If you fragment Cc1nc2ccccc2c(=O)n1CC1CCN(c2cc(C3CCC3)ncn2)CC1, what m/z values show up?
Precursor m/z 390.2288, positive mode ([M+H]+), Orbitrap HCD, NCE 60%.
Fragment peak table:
Mass	norm. int.
202.1337	1.000
134.0709	0.185
230.1652	0.091
148.0867	0.047
161.0708	0.039
174.1023	0.028
362.1991	0.026
146.0595	0.020
